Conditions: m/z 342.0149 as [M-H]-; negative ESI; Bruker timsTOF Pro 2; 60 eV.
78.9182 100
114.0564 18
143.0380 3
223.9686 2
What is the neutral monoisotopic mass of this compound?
343.0219
Which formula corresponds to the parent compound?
C14H15BrFNO3
Which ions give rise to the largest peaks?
114.0564 C5H8NO2-; 78.9182 Br-
Substructures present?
carboxylic acid; amide; benzene ring; pyrrolidine; aryl fluoride; aryl bromide
Compound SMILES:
O=C(O)C1CCN(C(=O)CCc2ccc(Br)cc2F)C1
